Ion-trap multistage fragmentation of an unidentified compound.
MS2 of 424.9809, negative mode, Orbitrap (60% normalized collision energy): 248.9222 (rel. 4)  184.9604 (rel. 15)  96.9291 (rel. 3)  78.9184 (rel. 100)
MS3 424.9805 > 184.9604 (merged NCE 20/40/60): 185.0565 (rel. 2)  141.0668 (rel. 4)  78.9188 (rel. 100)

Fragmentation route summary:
C16H14BrN2O5S- -(C9H8N2O4S)-> C7H6BrO-
By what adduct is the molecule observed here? [M-H]-. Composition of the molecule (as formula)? C16H15BrN2O5S. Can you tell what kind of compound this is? Sulfanilides. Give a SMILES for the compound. COc1cc2onc(C)c2cc1NS(=O)(=O)c1cc(Br)ccc1OC.
